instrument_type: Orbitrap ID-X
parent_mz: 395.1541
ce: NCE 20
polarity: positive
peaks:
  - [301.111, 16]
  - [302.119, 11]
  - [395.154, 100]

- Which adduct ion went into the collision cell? [M+H]+
- Formula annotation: C21H22N4O2S
- Enter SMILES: Nn1c(COc2ccccc2)nnc1SCC(=O)c1ccc2c(c1)CCCC2
